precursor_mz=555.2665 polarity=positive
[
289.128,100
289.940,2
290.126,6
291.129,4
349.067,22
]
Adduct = [2M+Na]+
Neutral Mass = 266.1379
Formula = C12H18N4O3
Fragments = 289.128 C12H18N4NaO3+
Instrument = Bruker timsTOF Pro 2
Collision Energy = 20/40/60 eV combined
Ccs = 223.3
